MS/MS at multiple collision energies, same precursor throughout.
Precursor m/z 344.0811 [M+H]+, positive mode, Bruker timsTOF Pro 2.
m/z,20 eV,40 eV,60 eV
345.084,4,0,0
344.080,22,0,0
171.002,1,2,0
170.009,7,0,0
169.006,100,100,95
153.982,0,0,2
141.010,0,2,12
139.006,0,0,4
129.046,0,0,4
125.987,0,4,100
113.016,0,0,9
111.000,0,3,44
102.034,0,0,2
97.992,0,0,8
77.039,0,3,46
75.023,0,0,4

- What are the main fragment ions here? 169.006 C8H6ClO2+, 141.010 C7H6ClO+, 111.000 C6H4Cl+, 77.039 C6H5+
- From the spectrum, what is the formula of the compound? C17H14ClN3O3
- Structure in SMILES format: c1ccc2c(N)nc(COC(=O)c3ccc(OC)cc3Cl)nc2c1
